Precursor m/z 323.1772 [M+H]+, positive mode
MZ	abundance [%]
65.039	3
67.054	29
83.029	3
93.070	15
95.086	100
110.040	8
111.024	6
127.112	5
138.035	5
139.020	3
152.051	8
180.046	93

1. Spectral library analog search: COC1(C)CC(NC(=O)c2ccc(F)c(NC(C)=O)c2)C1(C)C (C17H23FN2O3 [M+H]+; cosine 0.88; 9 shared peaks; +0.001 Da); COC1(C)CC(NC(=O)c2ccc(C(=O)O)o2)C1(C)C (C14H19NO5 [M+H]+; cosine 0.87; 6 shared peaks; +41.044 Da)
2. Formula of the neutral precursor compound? C17H23FN2O3
3. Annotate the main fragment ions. 180.046 C9H7FNO2+, 152.051 C8H7FNO+, 95.086 C7H11+, 93.070 C7H9+, 67.054 C5H7+
4. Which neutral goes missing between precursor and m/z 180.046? C8H17NO
5. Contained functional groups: amide, methoxy, benzene ring, aryl fluoride
6. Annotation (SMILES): COC1(C)CC(NC(=O)c2cc(NC(C)=O)ccc2F)C1(C)C
7. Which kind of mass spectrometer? Bruker timsTOF Pro 2
8. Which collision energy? 40 eV
9. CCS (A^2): 179.4
